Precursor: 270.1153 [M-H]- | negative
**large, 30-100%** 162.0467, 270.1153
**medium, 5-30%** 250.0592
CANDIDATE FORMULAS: C14H14FN5 (-2.8 ppm), C11H20F3NOS (+3.0 ppm), C9H17N7OS (+3.9 ppm); 9 CHNOPSFCl formulas within 5 ppm
FORMULA: C14H14FN5
PRECURSOR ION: C14H13FN5-
FRAGMENTS: 162.0467 C8H5FN3-
GROUPS: benzene ring, pyrazole, pyrimidine, aryl fluoride
SMILES: c1c(F)ccc2ncnc(NCc3cnn(C)c3C)c12
INSTRUMENT: Orbitrap ID-X
COLLISION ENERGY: NCE 20%
